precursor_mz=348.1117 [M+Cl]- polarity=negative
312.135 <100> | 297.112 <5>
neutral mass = 313.1426
formula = C17H19N3O3
precursor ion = C17H19ClN3O3-
fragments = 312.135 C17H18N3O3-; 297.112 C16H15N3O3-
neutral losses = ClH (hydrogen chloride) to 312.135
rdbe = 10
smiles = c1c(OC)c(OC)cc2[nH]c(C(=O)NCCn3cccc3)cc12
instrument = Orbitrap ID-X
collision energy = NCE 20
